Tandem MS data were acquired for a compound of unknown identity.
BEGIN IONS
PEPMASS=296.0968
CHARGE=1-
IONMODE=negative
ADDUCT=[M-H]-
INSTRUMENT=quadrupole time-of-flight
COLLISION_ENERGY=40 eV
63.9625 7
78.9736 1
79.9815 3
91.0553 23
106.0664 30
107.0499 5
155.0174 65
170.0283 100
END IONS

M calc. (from [M-H]-): 296.0968 + 1.0073 = 297.1041 Da
Within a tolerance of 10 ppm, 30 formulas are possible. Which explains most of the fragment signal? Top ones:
C11H20FNO5S -1.8 ppm, 100%
C14H19NO4S +2.0 ppm, 100%
C9H20ClN5O2S +4.9 ppm, 100%
Fragment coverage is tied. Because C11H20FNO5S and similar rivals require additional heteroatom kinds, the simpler C14H19NO4S is chosen (+2.0 ppm; RDBE 6).
Reading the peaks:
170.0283 C7H8NO2S-, loss of C7H10O2
155.0174 C7H7O2S-, loss of C7H11NO2
107.0499 C7H7O-, loss of C7H11NO3S
106.0664 C7H8N-, loss of C7H10O4S
91.0553 C7H7-, loss of C7H11NO4S
63.9625 O2S-, loss of C14H18NO2
Output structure Cc1ccc(S(=O)(=O)NC2(C(=O)O)CCCCC2)cc1, formula C14H19NO4S.
